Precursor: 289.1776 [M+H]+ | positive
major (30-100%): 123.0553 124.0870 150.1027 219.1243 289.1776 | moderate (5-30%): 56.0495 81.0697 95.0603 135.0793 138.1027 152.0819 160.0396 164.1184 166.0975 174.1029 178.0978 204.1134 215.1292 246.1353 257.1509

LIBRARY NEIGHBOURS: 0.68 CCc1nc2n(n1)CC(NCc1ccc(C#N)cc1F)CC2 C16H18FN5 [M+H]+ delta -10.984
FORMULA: C14H20N6O
SMILES: COc1nc(C)cc(N2CCC(c3nncn3C)CC2)n1
INSTRUMENT: Orbitrap ID-X
COLLISION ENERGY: NCE 45
